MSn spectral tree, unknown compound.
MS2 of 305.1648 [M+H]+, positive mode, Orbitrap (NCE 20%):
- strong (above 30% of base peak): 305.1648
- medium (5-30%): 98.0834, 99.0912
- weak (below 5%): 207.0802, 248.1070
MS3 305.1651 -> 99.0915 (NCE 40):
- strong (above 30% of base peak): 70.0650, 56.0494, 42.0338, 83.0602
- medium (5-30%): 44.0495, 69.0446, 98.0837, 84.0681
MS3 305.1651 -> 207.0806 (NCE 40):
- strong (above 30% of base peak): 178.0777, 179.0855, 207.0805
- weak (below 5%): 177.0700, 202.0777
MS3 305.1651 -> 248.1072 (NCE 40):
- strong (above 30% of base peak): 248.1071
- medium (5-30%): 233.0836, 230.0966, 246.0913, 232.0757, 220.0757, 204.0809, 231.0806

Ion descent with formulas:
C20H21N2O+ -(C15H10O)-> C5H11N2+
C20H21N2O+ -(C5H10N2)-> C15H11O+
C20H21N2O+ -(C3H7N)-> C17H14NO+
Formula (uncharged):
C20H20N2O
Please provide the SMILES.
CN1CCN(c2cc3ccccc3c(=O)c3ccccc23)CC1
